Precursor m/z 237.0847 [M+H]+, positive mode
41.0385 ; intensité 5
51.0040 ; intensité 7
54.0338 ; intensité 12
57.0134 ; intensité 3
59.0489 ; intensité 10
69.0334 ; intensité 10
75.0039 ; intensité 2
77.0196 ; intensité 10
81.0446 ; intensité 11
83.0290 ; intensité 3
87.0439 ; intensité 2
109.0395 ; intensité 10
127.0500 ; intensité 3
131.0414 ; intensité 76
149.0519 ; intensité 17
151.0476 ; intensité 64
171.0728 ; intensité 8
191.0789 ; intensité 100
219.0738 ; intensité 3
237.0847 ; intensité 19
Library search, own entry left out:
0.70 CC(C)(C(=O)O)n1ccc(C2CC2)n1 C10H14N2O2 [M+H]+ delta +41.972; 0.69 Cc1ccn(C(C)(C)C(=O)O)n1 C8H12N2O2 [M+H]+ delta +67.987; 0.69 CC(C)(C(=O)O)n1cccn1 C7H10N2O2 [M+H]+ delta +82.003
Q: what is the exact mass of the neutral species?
236.0773
Which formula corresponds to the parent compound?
C9H11F3N2O2
Write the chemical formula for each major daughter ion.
191.0789 C8H10F3N2+, 171.0728 C8H9F2N2+, 151.0476 C5H6F3N2+, 131.0414 C5H5F2N2+, 81.0446 C4H5N2+, 69.0334 C4H5O+, 59.0489 C3H7O+, 51.0040 CHF2+
Please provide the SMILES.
Cc1cn(C(C)(C)C(=O)O)nc1C(F)(F)F
Instrument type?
Orbitrap ID-X, MSn scans merged into one pseudo-MS2
Energy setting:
NCE 20/30/40/60 merged
